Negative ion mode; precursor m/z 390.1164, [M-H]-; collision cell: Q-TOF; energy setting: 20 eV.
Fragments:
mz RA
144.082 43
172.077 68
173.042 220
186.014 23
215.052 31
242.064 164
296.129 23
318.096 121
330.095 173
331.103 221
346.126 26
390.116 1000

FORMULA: C20H19F2NO5
NAME: (5S)-1-[4-(difluoromethoxy)-3-methoxybenzoyl]-5-phenylpyrrolidine-2-carboxylic acid
SMILES: COc1cc(C(=O)N2C(C(=O)O)CCC2c2ccccc2)ccc1OC(F)F
